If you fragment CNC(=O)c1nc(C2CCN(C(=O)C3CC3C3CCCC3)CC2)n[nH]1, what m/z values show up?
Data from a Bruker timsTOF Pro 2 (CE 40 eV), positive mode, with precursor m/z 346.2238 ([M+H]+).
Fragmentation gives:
210.1358 100 C9H16N5O+
179.0935 41 C8H11N4O+
91.0544 26 C7H7+
119.0862 14 C9H11+
93.0702 8 C7H9+
123.0924 6
109.1016 5 C8H13+
208.1205 4 C9H14N5O+
95.0858 4 C7H11+
137.0964 3 C9H13O+
192.1249 2 C9H14N5+
CCS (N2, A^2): 181.9
